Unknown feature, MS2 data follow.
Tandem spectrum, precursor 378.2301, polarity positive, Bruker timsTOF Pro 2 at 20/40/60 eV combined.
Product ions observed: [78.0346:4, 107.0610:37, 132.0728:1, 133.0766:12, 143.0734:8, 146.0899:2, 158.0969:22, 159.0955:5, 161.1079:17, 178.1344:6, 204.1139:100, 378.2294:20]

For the [M+H]+ case the neutral comes to 378.2301 - 1.0073 = 377.2228 Da.
10 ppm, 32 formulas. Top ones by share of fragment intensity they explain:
C20H32N3O2P -1.0 ppm, 96%
C22H27N5O +3.3 ppm, 94%
C19H31N5OS -5.6 ppm, 97%
Tied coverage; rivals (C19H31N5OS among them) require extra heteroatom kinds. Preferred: C22H27N5O, +3.3 ppm, RDBE 12.
Main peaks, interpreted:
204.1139 C11H14N3O+, loss of C11H14N2
178.1344 C10H16N3+, loss of C12H12N2O
161.1079 C10H13N2+, loss of C12H15N3O
158.0969 C11H12N+, loss of C11H16N4O
143.0734 C10H9N+, loss of C12H19N4O
133.0766 C8H9N2+, loss of C14H19N3O
107.0610 C6H7N2+, loss of C16H21N3O
78.0346 C5H4N+, loss of C17H24N4O
Suggested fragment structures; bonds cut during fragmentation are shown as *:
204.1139 *C(=O)NC1CCN(c2ccccn2)CC1
178.1344 *NC1CCN(c2ccccn2)CC1
161.1079 *C1CCN(c2ccccn2)CC1
158.0969 *CCc1c[nH]c2cccc(C)c12
Best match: C1CN(c2ccccn2)CCC1NC(=O)NCCc1c[nH]c2cccc(C)c12 [C22H27N5O]
